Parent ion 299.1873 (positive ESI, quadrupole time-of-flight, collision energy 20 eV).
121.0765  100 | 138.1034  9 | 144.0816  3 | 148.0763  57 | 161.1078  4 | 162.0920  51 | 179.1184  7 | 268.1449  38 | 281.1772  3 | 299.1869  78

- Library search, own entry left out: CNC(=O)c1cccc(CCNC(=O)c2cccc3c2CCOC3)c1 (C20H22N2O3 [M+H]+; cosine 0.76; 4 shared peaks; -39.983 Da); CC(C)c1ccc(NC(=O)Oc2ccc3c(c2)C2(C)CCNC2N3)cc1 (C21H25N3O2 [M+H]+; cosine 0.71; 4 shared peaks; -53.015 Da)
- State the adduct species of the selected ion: [M+H]+
- Monoisotopic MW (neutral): 298.1794
- Possible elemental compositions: C9H24ClFN8 (+1.3 ppm), C17H22N4O (+2.2 ppm), C15H27N2O2P (-3.3 ppm), C14H28F2O2S (+7.4 ppm); 17 CHNOPSFCl formulas within 10 ppm
- Molecular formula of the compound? C17H22N4O
- Give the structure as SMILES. CNCCc1ccccc1C(=O)NC1CCCc2cn[nH]c21
- Give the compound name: 2-[2-(methylamino)ethyl]-N-(4,5,6,7-tetrahydro-1H-indazol-7-yl)benzamide
